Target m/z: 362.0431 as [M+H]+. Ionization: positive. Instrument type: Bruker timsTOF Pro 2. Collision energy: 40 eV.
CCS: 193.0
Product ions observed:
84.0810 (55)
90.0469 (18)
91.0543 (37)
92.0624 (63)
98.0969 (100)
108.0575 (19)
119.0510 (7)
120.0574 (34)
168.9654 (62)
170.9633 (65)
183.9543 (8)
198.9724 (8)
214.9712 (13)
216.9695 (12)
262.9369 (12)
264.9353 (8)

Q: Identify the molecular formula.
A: C14H20BrNO3S
Q: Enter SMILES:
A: COc1cc(C)c(Br)cc1S(=O)(=O)N1CCCC(C)C1
Q: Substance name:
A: 1-(5-bromo-2-methoxy-4-methylbenzenesulfonyl)-3-methylpiperidine
